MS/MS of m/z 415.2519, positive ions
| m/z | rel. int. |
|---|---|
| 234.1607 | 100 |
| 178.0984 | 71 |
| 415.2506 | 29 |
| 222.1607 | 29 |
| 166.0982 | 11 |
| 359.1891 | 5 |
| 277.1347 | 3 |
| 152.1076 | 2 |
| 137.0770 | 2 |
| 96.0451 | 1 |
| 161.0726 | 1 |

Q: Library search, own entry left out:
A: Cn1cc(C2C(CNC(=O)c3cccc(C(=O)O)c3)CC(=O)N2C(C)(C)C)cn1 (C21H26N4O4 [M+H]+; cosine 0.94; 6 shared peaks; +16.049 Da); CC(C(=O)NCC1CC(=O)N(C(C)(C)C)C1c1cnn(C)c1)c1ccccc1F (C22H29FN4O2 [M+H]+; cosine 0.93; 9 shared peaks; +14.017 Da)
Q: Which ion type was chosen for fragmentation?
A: [M+H]+
Q: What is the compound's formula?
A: C23H31FN4O2
Q: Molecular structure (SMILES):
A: Cn1cc(C2C(CNC(=O)C(C)(C)c3cccc(F)c3)CC(=O)N2C(C)(C)C)cn1
Q: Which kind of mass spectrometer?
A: Bruker timsTOF Pro 2
Q: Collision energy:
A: 20 eV
Q: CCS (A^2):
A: 200.5
